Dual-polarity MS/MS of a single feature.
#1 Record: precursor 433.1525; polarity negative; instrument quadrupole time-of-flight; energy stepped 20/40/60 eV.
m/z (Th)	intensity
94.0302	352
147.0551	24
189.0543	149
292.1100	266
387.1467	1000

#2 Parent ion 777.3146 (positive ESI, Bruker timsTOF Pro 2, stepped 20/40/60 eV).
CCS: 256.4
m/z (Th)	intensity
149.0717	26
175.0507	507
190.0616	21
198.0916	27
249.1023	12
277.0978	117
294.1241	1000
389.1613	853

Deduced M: 388.1543 from 433.1525 as [M+HCOO]-, 388.1537 from 777.3146 as [2M+H]+.
Question: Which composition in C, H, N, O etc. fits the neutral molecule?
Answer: C22H20N4O3
Question: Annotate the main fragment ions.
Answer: from the [2M+H]+ precursor, 389.1613 C22H21N4O3+; 294.1241 C17H16N3O2+; 277.0978 C17H13N2O2+; 175.0507 C9H7N2O2+
Question: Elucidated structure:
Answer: Cn1cc(C(=O)NCc2ccc(Cn3ccccc3=O)cc2)c(-c2ccoc2)n1
